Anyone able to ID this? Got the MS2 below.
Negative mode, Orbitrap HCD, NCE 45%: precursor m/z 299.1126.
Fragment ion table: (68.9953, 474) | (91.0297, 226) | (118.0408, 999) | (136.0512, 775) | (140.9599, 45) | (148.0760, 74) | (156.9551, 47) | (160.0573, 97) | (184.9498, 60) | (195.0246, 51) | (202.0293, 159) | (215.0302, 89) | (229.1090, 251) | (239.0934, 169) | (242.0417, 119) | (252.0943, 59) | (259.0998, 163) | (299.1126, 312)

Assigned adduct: [M-H]-. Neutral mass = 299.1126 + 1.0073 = 300.1199 Da.
Accurate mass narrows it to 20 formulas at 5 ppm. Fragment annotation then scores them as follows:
C13H15F3N4O +0.3 ppm, 80%
C11H12N10O +1.1 ppm, 73%
C16H14F2N4 +4.1 ppm, 41%
C9H17N8O2P -4.4 ppm, 65%
C13H15F3N4O accounts for m/z 68.9953 as CF3-, something the runner-up C11H12N10O cannot do.
The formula C13H15F3N4O best accounts for the observed fragments, at +0.3 ppm and RDBE 7.
Fragment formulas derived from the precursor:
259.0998 C13H12FN4O-, loss of F2H2
252.0943 C12H12F2N3O-, loss of CH2FN
242.0417 C9H5F3N4O-, loss of C4H9
239.0934 C13H11N4O-, loss of F3H3
229.1090 C12H13N4O-, loss of CHF3
202.0293 C9H3FN4O-, loss of C4H11F2
118.0408 C6H4N3-, loss of C7H10F3NO
68.9953 CF3-, loss of C12H14N4O
Note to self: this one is CC(C)(C)C(NC(=O)c1ccnc2[nH]ncc12)C(F)(F)F, C13H15F3N4O.
